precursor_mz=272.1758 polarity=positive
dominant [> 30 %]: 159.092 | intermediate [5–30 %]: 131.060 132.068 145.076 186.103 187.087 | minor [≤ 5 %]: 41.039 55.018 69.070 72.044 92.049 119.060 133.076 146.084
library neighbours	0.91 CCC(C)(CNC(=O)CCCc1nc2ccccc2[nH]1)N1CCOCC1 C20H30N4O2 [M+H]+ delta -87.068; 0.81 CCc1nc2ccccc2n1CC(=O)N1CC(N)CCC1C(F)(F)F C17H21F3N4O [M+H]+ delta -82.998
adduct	[M+H]+
formula	C16H21N3O
smiles	O=C(CCCc1nc2ccccc2[nH]1)NC1CCCC1
instrument	Orbitrap ID-X
collision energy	NCE 60%
